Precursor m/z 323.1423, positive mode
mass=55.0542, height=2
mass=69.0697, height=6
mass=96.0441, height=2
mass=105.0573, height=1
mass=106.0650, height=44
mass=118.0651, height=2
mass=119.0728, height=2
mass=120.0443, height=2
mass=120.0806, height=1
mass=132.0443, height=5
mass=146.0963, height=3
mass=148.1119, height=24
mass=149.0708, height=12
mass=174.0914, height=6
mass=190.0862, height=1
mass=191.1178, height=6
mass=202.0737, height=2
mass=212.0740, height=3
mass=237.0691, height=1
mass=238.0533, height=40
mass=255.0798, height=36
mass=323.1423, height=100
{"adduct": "[M+H]+", "candidate_formulas": "C16H22N2O3S (-0.3 ppm), C19H18F4 (+1.7 ppm), C17H15FN6 (+2.5 ppm), C18H23ClO3 (+4.5 ppm); 21 CHNOPSFCl formulas within 5 ppm", "formula": "C16H22N2O3S", "smiles": "O=C(NC1CCCC1)c1ccc(N2CCCCS2(=O)=O)cc1", "instrument": "Orbitrap ID-X", "collision_energy": "stepped or merged NCE 20/45/60"}
